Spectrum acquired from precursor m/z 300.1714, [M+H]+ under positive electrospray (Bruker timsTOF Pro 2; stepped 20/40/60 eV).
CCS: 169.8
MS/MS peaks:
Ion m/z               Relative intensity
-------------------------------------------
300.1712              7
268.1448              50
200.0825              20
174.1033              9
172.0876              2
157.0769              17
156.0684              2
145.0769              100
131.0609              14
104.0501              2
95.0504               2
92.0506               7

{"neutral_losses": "CH4O (methanol) to 268.1448", "formula": "C17H21N3O2", "smiles": "C(=O)(CC1(OC)CCC1)N1CC(c2nc3ccccc3[nH]2)C1"}
